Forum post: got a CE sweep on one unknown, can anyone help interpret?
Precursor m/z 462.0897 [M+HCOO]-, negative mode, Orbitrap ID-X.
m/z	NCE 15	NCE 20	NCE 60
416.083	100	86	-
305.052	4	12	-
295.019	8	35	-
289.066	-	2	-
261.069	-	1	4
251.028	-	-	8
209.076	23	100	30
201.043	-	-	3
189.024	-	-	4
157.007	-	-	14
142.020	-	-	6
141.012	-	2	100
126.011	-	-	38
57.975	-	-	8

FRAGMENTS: 416.083 C20H19ClN3O3S-; 209.076 C10H13N2OS-
FORMULA: C20H20ClN3O3S
SMILES: CNC(=S)N(Cc1ccc(OC)cc1)C1CC(=O)N(c2ccc(Cl)cc2)C1=O
